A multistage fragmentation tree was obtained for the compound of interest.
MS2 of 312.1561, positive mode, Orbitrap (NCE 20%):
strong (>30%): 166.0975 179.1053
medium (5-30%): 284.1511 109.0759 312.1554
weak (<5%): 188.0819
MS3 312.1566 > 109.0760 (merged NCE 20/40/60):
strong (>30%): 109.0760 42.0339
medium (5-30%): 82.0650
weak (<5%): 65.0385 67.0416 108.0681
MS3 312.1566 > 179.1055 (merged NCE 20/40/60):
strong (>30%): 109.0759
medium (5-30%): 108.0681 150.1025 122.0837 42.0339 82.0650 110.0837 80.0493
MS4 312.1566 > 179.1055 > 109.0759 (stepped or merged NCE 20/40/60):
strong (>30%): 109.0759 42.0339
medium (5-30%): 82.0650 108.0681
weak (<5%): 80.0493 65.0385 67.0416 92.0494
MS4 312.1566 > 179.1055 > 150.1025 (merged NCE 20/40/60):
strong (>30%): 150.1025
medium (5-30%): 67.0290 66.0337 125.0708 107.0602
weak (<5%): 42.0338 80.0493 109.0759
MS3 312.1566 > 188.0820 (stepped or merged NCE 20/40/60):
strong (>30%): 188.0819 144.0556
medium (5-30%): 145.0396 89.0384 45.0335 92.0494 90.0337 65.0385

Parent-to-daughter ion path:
C15H18N7O+ -(C9H9N5O)-> C6H9N2+
- Adduct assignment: [M+H]+
- Deduce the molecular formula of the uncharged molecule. C15H17N7O
- Write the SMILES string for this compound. Cc1cc(C)n(CCNC(=O)c2nnn(-c3ccccc3)n2)n1
